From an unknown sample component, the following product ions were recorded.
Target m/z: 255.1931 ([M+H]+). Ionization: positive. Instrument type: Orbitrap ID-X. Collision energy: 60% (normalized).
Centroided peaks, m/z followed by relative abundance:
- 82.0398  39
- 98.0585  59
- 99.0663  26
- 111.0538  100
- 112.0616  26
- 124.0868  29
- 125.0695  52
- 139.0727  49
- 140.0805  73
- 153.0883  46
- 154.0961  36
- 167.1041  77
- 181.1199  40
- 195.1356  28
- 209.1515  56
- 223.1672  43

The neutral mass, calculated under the [M+H]+ assumption, is 255.1931 - 1.0073 = 254.1858 Da.
A 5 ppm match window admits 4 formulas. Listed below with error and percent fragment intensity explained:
C13H25F3O +0.3 ppm, 57%
C11H22N6O +1.2 ppm, 100%
C8H23FN6O2 -3.3 ppm, 13%
C16H24F2 +4.8 ppm, 0%
Assigning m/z 125.0695 as C4H7N5+ works for C11H22N6O; the same peak has no subformula in C13H25F3O.
Consensus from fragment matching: C11H22N6O (+1.2 ppm error, RDBE 4).
Identify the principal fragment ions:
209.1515 C9H17N6+, loss of C2H6O
167.1041 C6H11N6+, loss of C5H12O
140.0805 C4H8N6+, loss of C7H15O
139.0727 C4H7N6+, loss of C7H16O
125.0695 C4H7N5+, loss of C7H16NO
Spectrum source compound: CCCNc1nc(NCCC)nc(N(C)OC)n1, C11H22N6O.
